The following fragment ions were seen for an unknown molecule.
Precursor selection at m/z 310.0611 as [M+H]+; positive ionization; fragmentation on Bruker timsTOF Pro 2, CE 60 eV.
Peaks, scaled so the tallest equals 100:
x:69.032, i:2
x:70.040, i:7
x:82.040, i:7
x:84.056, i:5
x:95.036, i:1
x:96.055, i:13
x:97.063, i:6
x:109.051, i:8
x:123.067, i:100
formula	C11H11N5O4S
smiles	n1cnc2n1CCCN2S(=O)(=O)c1ccc([N+](=O)[O-])cc1
